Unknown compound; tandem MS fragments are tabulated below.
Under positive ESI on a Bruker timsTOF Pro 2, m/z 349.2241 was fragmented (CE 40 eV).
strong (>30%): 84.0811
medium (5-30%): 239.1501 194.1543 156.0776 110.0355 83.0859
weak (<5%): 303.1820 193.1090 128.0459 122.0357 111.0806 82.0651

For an [M+H]+ ion, the uncharged species has mass 349.2241 - 1.0073 = 348.2168 Da.
22 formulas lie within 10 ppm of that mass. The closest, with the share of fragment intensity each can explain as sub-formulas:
C11H28N10OS 0.0 ppm, 97%
C18H28N4O3 +2.0 ppm, 100%
C16H33N2O4P -2.8 ppm, 100%
C11H25FN10O2 +6.4 ppm, 98%
Fragment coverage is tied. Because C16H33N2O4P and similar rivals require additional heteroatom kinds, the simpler C18H28N4O3 is chosen (+2.0 ppm; RDBE 7).
Explained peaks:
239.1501 C11H19N4O2+, loss of C7H10O
194.1543 C12H20NO+, loss of C6H9N3O2
193.1090 C9H13N4O+, loss of C9H16O2
156.0776 C6H10N3O2+, loss of C12H19NO
110.0355 C4H4N3O+, loss of C14H25NO2
84.0811 C5H10N+, loss of C13H19N3O3; tetrahydropyridinium (piperidine type)
83.0859 C6H11+, loss of C12H18N4O3
Result: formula C18H28N4O3, SMILES CCOC(=O)c1c[nH]n(C2CCN(C(=O)CC3CCCC3)CC2)c1=N
